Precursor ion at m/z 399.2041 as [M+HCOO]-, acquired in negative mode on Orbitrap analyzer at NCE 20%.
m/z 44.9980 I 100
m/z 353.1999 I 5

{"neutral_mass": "354.2056", "formula": "C20H26N4O2", "fragments": "353.1999 C20H25N4O2-", "neutral_losses": "CH2O2 (formic acid from the adduct) to 353.1999", "smiles": "CCC(C(=O)NC1CCCN(c2cccnn2)C1)c1ccc(OC)cc1"}
